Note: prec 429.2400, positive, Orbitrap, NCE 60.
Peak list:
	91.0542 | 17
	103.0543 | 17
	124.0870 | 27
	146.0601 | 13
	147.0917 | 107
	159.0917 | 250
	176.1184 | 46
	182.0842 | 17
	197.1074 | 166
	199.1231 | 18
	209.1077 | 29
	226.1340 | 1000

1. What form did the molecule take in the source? [M+H]+
2. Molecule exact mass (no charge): 428.2325
3. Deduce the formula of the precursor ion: C25H29N6O+
4. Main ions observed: 226.1340 C14H16N3+; 197.1074 C13H13N2+; 176.1184 C10H14N3+; 159.0917 C10H11N2+; 147.0917 C9H11N2+
5. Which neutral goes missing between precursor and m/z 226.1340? C11H13N3O
6. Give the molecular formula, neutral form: C25H28N6O
7. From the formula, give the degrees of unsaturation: 15
8. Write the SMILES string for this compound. c1(C)cc(C)nc(NC(Cc2ccccc2)C(=O)NCCc2nc3ccccc3n2C)n1
